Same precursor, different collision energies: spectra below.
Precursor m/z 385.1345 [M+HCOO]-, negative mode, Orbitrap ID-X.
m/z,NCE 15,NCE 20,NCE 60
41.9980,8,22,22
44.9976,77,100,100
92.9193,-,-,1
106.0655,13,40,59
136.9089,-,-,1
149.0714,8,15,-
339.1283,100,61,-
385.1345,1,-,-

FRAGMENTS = 339.1283 C18H19N4OS-, 149.0714 C8H9N2O-, 106.0655 C7H8N-, 41.9980 CNO-
FORMULA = C18H20N4OS
SMILES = Cc1ccccc1NC(=O)NCCc1nc(-c2cccs2)cn1C
